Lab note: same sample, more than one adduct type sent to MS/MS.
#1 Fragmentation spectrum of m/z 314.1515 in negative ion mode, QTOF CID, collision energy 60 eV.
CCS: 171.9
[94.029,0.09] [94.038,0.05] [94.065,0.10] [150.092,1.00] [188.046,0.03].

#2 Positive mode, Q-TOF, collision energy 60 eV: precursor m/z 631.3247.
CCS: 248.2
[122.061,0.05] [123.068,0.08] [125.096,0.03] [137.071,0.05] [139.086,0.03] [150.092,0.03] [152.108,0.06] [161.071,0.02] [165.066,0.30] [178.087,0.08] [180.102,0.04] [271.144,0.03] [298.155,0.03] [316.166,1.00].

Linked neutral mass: 315.1588 from 314.1515 as [M-H]-, 315.1587 from 631.3247 as [2M+H]+
Give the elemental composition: C17H21N3O3. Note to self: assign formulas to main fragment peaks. from the [M-H]- precursor, 188.046 C9H6N3O2-; 150.092 C9H12NO-; 94.065 C6H8N-; 94.029 C5H4NO-. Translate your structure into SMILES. [nH]1c(C)cc(CNC(=O)c2noc3c2CC(C)(C)CC3)cc1=O.
